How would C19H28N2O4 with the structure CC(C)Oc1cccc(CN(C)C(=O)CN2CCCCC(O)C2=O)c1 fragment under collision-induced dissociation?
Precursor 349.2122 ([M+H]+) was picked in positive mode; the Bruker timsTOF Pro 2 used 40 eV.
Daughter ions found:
ABUNDANT [> 30 %]: [114.092 [C6H12NO+] 142.087 [C7H12NO2+]]
LESS ABUNDANT [5–30 %]: [70.065 [C4H8N+] 85.065 [C5H9O+] 97.065 [C6H9O+] 107.049 [C7H7O+] 117.070 [C9H9+] 128.107 [C7H14NO+] 149.097 [C10H13O+] 170.082 [C8H12NO3+]]
LOW ABUNDANCE [≤ 5 %]: [67.054 [C5H7+] 79.054 [C6H7+] 98.096 [C6H12N+] 110.097 [C7H12N+]]
Ion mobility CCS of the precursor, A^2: 184.8
